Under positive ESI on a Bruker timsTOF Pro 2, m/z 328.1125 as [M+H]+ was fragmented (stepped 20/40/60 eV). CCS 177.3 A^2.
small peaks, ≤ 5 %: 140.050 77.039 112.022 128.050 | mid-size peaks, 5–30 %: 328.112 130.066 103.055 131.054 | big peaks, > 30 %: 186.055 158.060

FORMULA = C17H17N3O2S
SMILES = Cc1nc(CN(C)C(=O)c2ccc(-c3ccco3)nc2C)cs1
NAME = 6-(furan-2-yl)-N,2-dimethyl-N-[(2-methyl-1,3-thiazol-4-yl)methyl]pyridine-3-carboxamide
